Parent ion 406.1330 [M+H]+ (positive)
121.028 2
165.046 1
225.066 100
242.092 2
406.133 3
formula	C23H20ClN3O2
smiles	O=C(NCC1(c2ccc(Cl)cc2)CC1)c1ccc(NC(=O)c2ccncc2)cc1
instrument	Orbitrap ID-X
collision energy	NCE 20
